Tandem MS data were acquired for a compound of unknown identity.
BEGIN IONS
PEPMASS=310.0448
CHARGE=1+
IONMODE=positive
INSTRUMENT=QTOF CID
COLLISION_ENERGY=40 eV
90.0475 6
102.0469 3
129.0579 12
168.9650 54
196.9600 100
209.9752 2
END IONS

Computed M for [M+H-NH3]+: 310.0448 + 16.0193 = 326.0641
Elemental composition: C14H19BrN2O2, +3.3 ppm, RDBE 6.
Peak-by-peak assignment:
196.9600 C8H6BrO+, loss of C6H11NO
168.9650 C7H6Br+, loss of C7H11NO2
90.0475 C7H6+, loss of C7H11BrNO2
Conclusion: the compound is c1c(Br)ccc(C(=O)N(CCCC)CC(N)=O)c1C, formula C14H19BrN2O2.
